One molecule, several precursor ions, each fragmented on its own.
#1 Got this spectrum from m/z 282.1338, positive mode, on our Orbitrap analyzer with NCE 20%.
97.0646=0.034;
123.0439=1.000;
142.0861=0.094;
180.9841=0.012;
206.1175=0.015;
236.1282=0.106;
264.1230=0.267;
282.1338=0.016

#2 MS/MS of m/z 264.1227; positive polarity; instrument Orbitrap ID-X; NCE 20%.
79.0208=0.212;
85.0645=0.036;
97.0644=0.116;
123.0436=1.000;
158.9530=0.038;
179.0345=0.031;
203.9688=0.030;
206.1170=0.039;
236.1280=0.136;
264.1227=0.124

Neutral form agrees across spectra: 281.1265 from 282.1338 as [M+H]+, 281.1260 from 264.1227 as [M+H-H2O]+.
{"formula": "C14H19NO5", "fragments": "from the [M+H]+ precursor, 264.1230 C14H18NO4+; 236.1282 C13H18NO3+; 142.0861 C7H12NO2+; 123.0439 C7H7O2+; 97.0646 C6H9O+", "smiles": "Cc1cc(C(=O)NCC2(C(=O)O)CCOCC2)c(C)o1"}
